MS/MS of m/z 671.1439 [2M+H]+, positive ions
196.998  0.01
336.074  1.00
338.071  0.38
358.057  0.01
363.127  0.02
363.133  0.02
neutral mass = 335.0673
formula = C15H14ClN3O4
rdbe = 10
smiles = O=C(c1cc(Cl)c2c(c1)OCCO2)N1CCCC1c1ncon1
instrument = Bruker timsTOF Pro 2
collision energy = 20 eV
ccs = 241.1
